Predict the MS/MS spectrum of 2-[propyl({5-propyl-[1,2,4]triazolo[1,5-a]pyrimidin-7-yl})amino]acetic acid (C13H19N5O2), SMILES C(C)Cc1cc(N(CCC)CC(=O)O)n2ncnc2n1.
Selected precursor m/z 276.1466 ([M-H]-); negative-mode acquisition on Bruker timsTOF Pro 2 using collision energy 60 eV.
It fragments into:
strong (>30%): 132.0435
medium (5-30%): 65.0149 66.0104 91.0302 92.0256 93.0481 105.0339 133.0519 [C6H5N4-] 134.0718 159.0684 [C8H7N4-]
weak (<5%): 92.0500 161.0838 [C8H9N4-]
CCS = 170.4
